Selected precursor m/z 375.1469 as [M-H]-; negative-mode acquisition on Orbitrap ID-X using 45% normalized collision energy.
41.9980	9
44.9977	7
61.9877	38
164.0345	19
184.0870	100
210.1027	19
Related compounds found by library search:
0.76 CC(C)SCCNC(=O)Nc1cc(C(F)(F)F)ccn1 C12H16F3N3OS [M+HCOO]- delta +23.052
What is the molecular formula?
C21H20N4O3
Label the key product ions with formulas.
210.1027 C13H12N3-; 164.0345 C8H6NO3-; 44.9977 CHO2-; 41.9980 CNO-
What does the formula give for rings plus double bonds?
14
Structure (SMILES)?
O=C(c1ccc2c(c1)OCO2)N1CCN(c2cc(-c3ccccc3)[nH]n2)CC1
